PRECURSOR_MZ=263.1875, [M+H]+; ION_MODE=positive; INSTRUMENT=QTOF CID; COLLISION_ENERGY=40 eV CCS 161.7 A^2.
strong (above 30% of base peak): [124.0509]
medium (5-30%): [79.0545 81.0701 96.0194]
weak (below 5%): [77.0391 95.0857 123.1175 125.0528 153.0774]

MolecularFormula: C14H22N4O
Report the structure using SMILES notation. c1nn(CC)nc1C(=O)N1CCCC12CCCCC2
